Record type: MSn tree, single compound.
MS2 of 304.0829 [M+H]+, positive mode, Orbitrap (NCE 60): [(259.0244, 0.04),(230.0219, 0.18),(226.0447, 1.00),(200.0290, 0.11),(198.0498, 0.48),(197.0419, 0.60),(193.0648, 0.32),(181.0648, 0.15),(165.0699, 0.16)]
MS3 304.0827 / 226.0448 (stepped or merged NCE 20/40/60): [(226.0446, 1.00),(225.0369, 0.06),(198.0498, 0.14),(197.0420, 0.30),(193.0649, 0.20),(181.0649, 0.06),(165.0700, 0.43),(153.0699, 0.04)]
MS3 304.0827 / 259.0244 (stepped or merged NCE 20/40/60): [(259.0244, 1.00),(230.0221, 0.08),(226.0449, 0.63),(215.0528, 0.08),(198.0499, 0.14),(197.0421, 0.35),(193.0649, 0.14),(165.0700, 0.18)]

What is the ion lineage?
C16H18NOS2+, minus C2H8NS gives C14H10OS+
C16H18NOS2+, minus C2H7N gives C14H11OS2+
Formula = C16H17NOS2
Smiles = Cc1sc(CN(C)C)c2c1C(=O)c1ccccc1CS2
